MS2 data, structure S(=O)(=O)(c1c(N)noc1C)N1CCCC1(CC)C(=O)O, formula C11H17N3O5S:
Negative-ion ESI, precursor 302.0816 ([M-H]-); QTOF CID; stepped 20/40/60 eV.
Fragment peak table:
big peaks [above 30% of base peak]: 161.0023 [C4H5N2O3S-] | mid-size peaks [5-30%]: 97.0410 [C4H5N2O-]; 176.0136 [C4H6N3O3S-]; 302.0832 [C11H16N3O5S-] | small peaks [below 5%]: 111.0197; 258.0922 [C10H16N3O3S-]
Collision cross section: 161.2
